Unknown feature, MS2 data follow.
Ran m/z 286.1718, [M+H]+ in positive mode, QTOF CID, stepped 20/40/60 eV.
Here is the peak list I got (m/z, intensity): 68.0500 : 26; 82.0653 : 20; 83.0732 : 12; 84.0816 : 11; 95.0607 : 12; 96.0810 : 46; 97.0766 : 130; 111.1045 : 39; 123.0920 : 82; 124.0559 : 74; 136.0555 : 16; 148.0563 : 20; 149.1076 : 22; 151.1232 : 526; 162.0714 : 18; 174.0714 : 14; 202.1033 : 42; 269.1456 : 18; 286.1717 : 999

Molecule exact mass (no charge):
285.1641
Which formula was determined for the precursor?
C17H21FN3+
List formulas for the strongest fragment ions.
202.1033 C13H13FN+, 151.1232 C9H15N2+, 123.0920 C7H11N2+, 111.1045 C7H13N+, 97.0766 C5H9N2+, 96.0810 C6H10N+
Calculated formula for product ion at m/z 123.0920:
C7H11N2+
Single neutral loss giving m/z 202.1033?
C4H8N2
Deduce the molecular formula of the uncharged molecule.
C17H20FN3
Total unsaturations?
9
Functional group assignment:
tertiary amine; nitrile; benzene ring; indole; piperidine; aryl fluoride
Compound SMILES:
C(CC#N)CN1CCC(c2c[nH]c3cc(F)ccc23)CC1
Any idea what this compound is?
4-[4-(6-fluoro-1H-indol-3-yl)piperidin-1-yl]butanenitrile
